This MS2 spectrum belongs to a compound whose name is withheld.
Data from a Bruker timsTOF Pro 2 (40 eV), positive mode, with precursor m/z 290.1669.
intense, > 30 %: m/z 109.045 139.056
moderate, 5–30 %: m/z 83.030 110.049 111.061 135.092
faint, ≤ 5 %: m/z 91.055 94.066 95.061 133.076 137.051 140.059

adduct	[M+H]+
formula	C16H20FN3O
smiles	COc1ccc(F)cc1CN1CCCC1c1cnn(C)c1
